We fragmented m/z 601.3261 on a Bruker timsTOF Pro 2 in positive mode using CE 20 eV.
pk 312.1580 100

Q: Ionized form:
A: [2M+Na]+
Q: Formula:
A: C17H23NO3
Q: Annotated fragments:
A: 312.1580 C17H23NNaO3+
